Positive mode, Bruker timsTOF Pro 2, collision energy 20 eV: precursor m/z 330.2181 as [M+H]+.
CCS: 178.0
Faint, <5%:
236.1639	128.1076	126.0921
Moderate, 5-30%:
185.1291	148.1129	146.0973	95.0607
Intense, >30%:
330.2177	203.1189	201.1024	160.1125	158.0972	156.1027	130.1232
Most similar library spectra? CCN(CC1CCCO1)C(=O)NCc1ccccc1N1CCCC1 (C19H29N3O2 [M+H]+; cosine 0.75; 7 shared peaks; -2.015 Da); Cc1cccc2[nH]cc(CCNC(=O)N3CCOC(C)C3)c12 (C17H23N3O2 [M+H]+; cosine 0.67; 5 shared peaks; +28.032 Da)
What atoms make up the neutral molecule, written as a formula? C19H27N3O2
Which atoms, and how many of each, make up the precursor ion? C19H28N3O2+
Compound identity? 4-(2-cyclopentylacetamido)-N-(pyridin-4-yl)cyclohexane-1-carboxamide
Predicted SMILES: O=C(CC1CCCC1)NC1CCC(C(=O)Nc2ccncc2)CC1
